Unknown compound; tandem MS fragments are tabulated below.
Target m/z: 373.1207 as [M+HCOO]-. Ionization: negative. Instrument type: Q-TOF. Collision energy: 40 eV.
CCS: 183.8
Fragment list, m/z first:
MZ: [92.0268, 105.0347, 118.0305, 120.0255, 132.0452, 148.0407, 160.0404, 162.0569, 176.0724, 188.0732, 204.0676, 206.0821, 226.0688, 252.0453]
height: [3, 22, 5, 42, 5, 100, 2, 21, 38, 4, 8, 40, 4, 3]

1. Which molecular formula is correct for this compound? C18H17FN2O3
2. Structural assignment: CC(O)CNC(=O)c1cccc(OCc2ccc(F)cc2C#N)c1
